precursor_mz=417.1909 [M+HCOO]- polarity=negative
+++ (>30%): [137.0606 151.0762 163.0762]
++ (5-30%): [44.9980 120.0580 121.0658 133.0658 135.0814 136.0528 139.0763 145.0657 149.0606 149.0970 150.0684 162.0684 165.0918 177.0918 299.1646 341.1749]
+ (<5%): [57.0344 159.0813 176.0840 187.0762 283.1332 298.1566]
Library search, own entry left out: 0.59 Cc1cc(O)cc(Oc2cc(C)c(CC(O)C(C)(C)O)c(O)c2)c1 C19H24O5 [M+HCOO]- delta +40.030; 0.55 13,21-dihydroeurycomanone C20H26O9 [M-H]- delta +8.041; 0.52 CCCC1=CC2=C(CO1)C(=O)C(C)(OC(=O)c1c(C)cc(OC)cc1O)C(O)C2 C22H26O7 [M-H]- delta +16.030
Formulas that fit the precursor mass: C20H30F2O2S (-2.0 ppm), C22H28O5 (-2.6 ppm), C23H32S2 (-5.0 ppm); 31 CHNOPSFCl formulas within 5 ppm
Predicted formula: C22H28O5
Q: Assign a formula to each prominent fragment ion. 163.0762 C10H11O2-; 151.0762 C9H11O2-; 137.0606 C8H9O2-
What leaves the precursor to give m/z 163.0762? C13H18O5
Which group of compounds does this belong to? Lipids and lipid-like molecules > Steroids and steroid derivatives > Hydroxysteroids
Resolved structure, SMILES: CC1CC2C3CCC4=CC(=O)C=CC4(C)C3C(=O)CC2(C)C1(O)C(=O)CO
Known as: meprednisone
Instrument: Orbitrap ID-X
Which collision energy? NCE 60
